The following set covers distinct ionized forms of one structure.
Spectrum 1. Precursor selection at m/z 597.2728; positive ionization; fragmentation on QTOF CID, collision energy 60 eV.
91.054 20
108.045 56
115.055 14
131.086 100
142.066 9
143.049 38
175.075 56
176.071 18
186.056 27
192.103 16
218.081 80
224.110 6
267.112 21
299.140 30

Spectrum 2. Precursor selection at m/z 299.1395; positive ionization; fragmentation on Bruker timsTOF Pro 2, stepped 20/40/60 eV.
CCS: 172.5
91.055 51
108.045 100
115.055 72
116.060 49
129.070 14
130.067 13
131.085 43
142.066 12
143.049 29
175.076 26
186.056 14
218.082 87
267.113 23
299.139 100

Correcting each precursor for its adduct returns 298.1328 from 597.2728 as [2M+H]+; 298.1322 from 299.1395 as [M+H]+.
- Determine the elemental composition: C17H18N2O3
- Fragmentation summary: from the [2M+H]+ precursor, 218.081 C12H12NO3+, 175.075 C11H11O2+, 143.049 C10H7O+, 131.086 C10H11+, 108.045 C6H6NO+
- Molecular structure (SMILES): COC(=O)c1cccc2c1CCN(C(=O)c1c[nH]cc1C)C2
- Title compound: methyl 2-(4-methyl-1H-pyrrole-3-carbonyl)-1,2,3,4-tetrahydroisoquinoline-5-carboxylate
